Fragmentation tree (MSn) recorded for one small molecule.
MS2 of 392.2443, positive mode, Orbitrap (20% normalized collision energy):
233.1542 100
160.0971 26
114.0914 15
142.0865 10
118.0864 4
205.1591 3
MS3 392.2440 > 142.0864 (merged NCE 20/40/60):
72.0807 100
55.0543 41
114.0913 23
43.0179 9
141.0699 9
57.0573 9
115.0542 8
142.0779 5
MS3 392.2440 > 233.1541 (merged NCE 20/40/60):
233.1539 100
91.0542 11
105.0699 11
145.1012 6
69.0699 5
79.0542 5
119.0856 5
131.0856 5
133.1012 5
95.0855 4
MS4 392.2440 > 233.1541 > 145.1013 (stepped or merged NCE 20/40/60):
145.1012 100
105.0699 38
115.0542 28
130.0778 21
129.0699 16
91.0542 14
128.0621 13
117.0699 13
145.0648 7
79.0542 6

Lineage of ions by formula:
C22H34NO5+ -(C15H22O3)-> C7H12NO2+
C22H34NO5+ -(C7H13NO3)-> C15H21O2+ -(C4H8O2)-> C11H13+
- Adduct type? [M+H]+
- What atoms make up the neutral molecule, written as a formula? C22H33NO5
- Predicted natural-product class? Terpenoids; Sesquiterpenoids
- Deduced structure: CC(=O)NC(C(=O)OC1CCC(C)(C)C2CCC3=C(COC3=O)C12C)C(C)C
- What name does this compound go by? Purpuride
